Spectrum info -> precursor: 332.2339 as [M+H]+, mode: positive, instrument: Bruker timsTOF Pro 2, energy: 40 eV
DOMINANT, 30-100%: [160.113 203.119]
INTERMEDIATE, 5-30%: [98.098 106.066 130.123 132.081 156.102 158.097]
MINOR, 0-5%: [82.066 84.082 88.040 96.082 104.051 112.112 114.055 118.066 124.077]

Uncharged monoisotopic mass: 331.2260
Parent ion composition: C19H30N3O2+
Peak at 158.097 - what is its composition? C11H12N+
Q: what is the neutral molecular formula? C19H29N3O2
Compound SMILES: COC1CN(C(=O)NC2CCN(c3ccccc3)CC2)CCC1C
